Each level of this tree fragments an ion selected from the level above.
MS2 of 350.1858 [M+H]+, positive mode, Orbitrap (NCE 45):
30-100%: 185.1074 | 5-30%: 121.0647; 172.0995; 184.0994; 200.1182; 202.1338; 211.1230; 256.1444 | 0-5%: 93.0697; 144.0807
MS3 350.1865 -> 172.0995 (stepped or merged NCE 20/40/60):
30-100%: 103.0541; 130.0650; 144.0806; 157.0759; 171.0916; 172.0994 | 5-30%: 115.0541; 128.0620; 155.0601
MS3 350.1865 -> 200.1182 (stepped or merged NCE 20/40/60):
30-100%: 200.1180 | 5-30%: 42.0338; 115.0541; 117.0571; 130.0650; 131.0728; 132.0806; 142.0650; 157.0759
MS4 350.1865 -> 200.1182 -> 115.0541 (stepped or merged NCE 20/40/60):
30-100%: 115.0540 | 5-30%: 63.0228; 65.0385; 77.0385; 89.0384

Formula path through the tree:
C21H24N3O2+ -(C10H12NO2)-> C11H12N2+
C21H24N3O2+ -(C9H10O2)-> C12H14N3+ -(C3H7N3)-> C9H7+
1. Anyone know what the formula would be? C21H23N3O2
2. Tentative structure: CC(Oc1ccccc1)C(=O)NCCc1ccc(-c2cnn(C)c2)cc1
